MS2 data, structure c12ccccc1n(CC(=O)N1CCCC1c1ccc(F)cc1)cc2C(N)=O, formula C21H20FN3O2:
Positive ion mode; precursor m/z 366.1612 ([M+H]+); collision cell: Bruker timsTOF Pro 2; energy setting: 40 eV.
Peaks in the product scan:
Dominant (> 30 %) at m/z 130.065 [C9H8N+].
Intermediate (5–30 %) at m/z 349.135 [C21H18FN2O2+],149.077 [C10H10F+],109.045 [C7H6F+].
Minor (≤ 5 %) at m/z 173.072,144.045 [C9H6NO+],132.081 [C9H10N+].
Collision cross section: 187.5
